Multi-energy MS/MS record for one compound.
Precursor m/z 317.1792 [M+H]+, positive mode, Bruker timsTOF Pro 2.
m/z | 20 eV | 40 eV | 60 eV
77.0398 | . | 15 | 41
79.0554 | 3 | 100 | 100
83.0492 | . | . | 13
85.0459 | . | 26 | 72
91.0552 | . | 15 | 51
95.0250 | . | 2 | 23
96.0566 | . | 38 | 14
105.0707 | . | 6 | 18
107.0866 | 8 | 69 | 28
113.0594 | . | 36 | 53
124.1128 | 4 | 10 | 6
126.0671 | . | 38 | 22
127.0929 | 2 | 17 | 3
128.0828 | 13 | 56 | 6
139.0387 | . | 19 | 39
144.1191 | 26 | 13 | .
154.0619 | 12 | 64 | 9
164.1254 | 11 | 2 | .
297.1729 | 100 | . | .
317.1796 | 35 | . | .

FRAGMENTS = 297.1729 C14H22FN4O2+, 164.1254 C8H16F2N+, 154.0619 C6H8N3O2+, 144.1191 C8H15FN+, 128.0828 C5H10N3O+, 127.0929 C8H12F+, 85.0459 C5H6F+, 83.0492 C5H7O+
FORMULA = C14H22F2N4O2
SMILES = COc1nn(C)cc1NC(=O)NCCC1CCC(F)(F)CC1
